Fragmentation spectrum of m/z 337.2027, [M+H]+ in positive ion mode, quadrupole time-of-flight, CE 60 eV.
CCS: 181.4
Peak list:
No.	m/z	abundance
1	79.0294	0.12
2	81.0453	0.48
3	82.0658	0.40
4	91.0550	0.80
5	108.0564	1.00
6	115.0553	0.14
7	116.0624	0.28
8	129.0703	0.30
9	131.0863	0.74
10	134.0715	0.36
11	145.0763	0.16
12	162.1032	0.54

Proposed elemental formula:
C20H24N4O
Notes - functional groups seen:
amide, aniline nitrogen, benzene ring, piperidine
Suggested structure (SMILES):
O=C(NC1CCc2ccccc2C1)C1CCN(c2cnccn2)CC1
